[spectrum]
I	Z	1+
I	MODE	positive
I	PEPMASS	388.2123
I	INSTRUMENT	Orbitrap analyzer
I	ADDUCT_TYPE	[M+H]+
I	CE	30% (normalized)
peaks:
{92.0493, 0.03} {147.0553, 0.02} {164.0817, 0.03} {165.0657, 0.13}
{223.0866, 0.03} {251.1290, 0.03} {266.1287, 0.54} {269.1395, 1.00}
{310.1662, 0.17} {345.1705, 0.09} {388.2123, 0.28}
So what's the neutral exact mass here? 387.2059. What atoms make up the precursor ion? C23H26N5O+. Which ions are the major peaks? 345.1705 C21H21N4O+; 310.1662 C17H20N5O+; 269.1395 C15H17N4O+; 266.1287 C16H16N3O+; 251.1290 C15H15N4+; 164.0817 C8H10N3O+. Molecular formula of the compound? C23H25N5O. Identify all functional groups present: amide; secondary amine; benzene ring; pyridine; piperazine. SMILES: O=C(NCCc1cccnc1)c1cccnc1N1CCNC(c2ccccc2)C1. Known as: 2-(3-PHENYLPIPERAZIN-1-YL)-N-[2-(PYRIDIN-3-YL)ETHYL]PYRIDINE-3-CARBOXAMIDE.
